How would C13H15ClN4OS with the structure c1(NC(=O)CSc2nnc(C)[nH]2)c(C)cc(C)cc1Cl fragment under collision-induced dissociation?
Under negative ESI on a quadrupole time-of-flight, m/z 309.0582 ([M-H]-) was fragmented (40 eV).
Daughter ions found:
Faint [below 5%]	128.0288 [C4H6N3S-]
Moderate [5-30%]	82.0410 [C3H4N3-], 84.9995, 154.0434 [C8H9ClN-]
Intense [above 30% of base peak]	113.0056, 114.0133 [C3H4N3S-], 126.0131 [C4H4N3S-], 154.0088 [C5H4N3OS-]
